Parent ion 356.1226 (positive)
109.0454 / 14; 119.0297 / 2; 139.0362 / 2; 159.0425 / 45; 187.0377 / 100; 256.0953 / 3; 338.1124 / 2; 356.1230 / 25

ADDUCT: [M+H]+
FORMULA: C16H16F3N3O3
PRECURSOR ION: C16H17F3N3O3+
RDBE: 9
GROUPS: amide, benzene ring, pyrazole, trifluoromethyl
NAME: 2-methyl-N-[(3S,4S)-4-(1H-pyrazol-4-yloxy)oxolan-3-yl]-4-(trifluoromethyl)benzamide
SMILES: Cc1cc(C(F)(F)F)ccc1C(=O)NC1COCC1Oc1cn[nH]c1
INSTRUMENT: Bruker timsTOF Pro 2
COLLISION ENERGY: stepped 20/40/60 eV
CCS: 178.5
